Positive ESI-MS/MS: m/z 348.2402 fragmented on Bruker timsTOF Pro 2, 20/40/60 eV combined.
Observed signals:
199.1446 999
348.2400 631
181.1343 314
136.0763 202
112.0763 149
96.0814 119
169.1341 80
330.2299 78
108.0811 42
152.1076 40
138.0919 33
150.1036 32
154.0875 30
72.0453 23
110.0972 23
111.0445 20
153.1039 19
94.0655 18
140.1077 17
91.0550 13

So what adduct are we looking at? [M+H]+
What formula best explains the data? C18H29N5O2
Groups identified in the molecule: amide; alcohol; tertiary amine; piperidine
Enter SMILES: O=C(CC1(O)CCCN(Cc2nnc(C3CC3)n2C2CC2)C1)N(C)C
What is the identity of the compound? 2-{1-[(4,5-dicyclopropyl-4H-1,2,4-triazol-3-yl)methyl]-3-hydroxypiperidin-3-yl}-N,N-dimethylacetamide
